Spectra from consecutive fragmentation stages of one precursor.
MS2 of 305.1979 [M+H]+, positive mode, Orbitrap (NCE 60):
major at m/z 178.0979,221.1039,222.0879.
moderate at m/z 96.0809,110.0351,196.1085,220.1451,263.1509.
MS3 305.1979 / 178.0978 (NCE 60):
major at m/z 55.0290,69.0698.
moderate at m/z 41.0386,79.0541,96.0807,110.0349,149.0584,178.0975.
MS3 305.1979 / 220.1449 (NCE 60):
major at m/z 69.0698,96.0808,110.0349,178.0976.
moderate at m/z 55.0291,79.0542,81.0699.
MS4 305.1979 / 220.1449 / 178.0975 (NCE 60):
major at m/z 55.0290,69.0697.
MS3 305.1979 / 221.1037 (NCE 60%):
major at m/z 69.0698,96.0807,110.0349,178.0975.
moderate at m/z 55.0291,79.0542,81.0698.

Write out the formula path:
C16H25N4O2+, minus C6H12 gives C10H13N4O2+
Question: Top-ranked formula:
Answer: C16H24N4O2
Question: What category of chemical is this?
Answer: Purines and purine derivatives
Question: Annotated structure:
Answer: CCCn1c(=O)c2[nH]c(C3CCCC3)nc2n(CCC)c1=O
